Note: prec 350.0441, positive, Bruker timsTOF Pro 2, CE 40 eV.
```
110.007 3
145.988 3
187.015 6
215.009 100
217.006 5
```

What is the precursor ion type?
[M+H]+
What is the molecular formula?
C12H13F2N3O3S2
Functional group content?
amide; sulfone; thiophene; pyrazole
Resolved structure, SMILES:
Cn1nc(C(F)F)c2cc(C(=O)NC3CCS(=O)(=O)C3)sc21
